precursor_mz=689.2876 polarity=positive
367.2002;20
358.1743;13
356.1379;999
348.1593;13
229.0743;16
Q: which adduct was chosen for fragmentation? [2M+Na]+. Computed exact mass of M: 333.1489. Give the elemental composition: C17H20FN3O3. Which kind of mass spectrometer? Bruker timsTOF Pro 2. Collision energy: 20/40/60 eV combined. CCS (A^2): 253.3.
